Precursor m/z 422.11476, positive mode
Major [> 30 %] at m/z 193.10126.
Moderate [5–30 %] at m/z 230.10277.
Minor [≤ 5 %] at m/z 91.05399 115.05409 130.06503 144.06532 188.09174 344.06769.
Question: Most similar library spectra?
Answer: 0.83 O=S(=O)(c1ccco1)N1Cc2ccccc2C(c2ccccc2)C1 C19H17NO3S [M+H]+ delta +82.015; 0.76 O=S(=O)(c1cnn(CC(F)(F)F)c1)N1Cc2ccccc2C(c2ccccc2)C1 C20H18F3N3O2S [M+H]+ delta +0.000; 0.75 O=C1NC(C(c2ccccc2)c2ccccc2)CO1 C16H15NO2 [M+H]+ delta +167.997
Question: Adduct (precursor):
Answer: [M+H]+
Question: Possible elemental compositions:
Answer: C20H18F3N3O2S (+0.7 ppm), C12H25FN3O8PS (-2.2 ppm), C20H21F2N3OS2 (-4.6 ppm); 110 CHNOPSFCl formulas within 5 ppm
Question: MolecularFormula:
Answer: C20H18F3N3O2S
Question: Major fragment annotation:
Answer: 193.10126 C15H13+, 130.06503 C9H8N+, 115.05409 C9H7+
Question: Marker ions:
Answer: 91.05399 = benzyl/tropylium
Question: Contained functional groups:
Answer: sulfonamide; benzene ring; pyrazole; trifluoromethyl
Question: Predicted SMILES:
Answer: Cn1cc(S(=O)(=O)N2Cc3ccccc3C(c3ccccc3)C2)c(C(F)(F)F)n1
Question: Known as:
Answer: 2-{[1-methyl-3-(trifluoromethyl)-1H-pyrazol-4-yl]sulfonyl}-4-phenyl-1,2,3,4-tetrahydroisoquinoline
Question: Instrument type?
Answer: Orbitrap ID-X
Question: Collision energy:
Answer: NCE 20%
